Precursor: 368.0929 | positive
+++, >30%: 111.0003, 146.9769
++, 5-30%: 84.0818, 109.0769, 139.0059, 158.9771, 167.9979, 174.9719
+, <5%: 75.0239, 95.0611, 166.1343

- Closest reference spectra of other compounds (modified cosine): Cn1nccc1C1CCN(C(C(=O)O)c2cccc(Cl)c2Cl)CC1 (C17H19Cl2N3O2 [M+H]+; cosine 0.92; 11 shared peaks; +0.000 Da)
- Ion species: [M+H]+
- Which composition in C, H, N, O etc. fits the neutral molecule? C17H19Cl2N3O2
- What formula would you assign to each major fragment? 174.9719 C7H5Cl2O+, 166.1343 C9H16N3+, 158.9771 C7H5Cl2+, 146.9769 C6H5Cl2+, 111.0003 C6H4Cl+, 109.0769 C6H9N2+, 84.0818 C5H10N+, 75.0239 C6H3+
- From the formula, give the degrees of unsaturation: 9
- Notes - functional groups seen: carboxylic acid; tertiary amine; benzene ring; piperidine; pyrazole; aryl chloride
- SMILES: Cn1nccc1C1CCN(C(C(=O)O)c2ccc(Cl)c(Cl)c2)CC1
- Any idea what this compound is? 2-(3,4-dichlorophenyl)-2-[4-(1-methyl-1H-pyrazol-5-yl)piperidin-1-yl]acetic acid
- MS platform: Bruker timsTOF Pro 2
- Collision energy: 60 eV
- CCS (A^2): 191.1
